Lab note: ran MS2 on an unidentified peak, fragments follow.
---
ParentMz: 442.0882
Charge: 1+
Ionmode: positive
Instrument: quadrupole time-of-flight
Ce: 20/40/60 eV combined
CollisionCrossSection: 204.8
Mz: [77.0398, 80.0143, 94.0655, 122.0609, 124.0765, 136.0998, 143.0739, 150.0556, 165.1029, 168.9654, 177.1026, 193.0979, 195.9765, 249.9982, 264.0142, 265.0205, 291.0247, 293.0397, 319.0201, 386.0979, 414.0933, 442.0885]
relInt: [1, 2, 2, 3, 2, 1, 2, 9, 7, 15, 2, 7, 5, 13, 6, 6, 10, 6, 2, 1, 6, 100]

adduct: [M+H]+
formula: C20H20BrN5O2
smiles: O=C(c1onc2c1CCCC2)N1CCn2c(Cc3cccc(Br)c3)nnc2C1
